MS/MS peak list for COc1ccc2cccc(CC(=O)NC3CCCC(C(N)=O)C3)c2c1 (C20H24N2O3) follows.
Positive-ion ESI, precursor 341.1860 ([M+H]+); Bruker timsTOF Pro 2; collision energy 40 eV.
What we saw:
peak_mz: 81.0699 83.0860 126.0922 128.0627 171.0812 199.0757
Relative: 2 4 89 3 100 7
Ion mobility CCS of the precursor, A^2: 182.3
